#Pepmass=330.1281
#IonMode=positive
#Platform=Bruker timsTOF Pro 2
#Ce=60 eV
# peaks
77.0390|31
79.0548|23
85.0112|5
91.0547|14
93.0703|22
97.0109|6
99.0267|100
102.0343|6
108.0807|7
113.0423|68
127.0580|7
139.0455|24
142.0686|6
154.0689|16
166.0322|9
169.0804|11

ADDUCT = [M+H]+
FORMULA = C17H19N3O2S
SMILES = CC(C)(C)c1csc(CNC(=O)COc2ccccc2C#N)n1
